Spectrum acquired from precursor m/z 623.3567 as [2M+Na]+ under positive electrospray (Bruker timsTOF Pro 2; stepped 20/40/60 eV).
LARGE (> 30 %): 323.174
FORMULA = C18H24N2O2
FRAGMENTS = 323.174 C18H24N2NaO2+
